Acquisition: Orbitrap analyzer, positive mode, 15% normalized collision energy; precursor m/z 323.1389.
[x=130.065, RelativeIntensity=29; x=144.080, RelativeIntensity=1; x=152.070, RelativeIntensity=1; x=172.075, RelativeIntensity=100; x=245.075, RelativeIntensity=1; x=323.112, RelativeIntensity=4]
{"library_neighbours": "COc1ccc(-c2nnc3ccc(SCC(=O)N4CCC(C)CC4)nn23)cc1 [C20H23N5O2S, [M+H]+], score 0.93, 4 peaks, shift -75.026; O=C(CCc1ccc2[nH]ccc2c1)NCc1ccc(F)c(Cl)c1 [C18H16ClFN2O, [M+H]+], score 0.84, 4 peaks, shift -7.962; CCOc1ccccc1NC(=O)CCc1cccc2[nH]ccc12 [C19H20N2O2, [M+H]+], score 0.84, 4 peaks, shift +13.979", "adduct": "[M+H]+", "candidate_formulas": "C11H19F5N2O3 (+0.1 ppm), C19H18N2O3 (-0.4 ppm), C7H18F4N8S (+1.5 ppm), C12H24ClN4O2P (-2.8 ppm); 23 CHNOPSFCl formulas within 5 ppm", "formula": "C19H18N2O3", "fragments": "172.075 C11H10NO+, 130.065 C9H8N+", "smiles": "COC(=O)c1cccc(NC(=O)CCc2cccc3[nH]ccc23)c1", "name": "METHYL 3-[3-(1H-INDOL-4-YL)PROPANAMIDO]BENZOATE"}
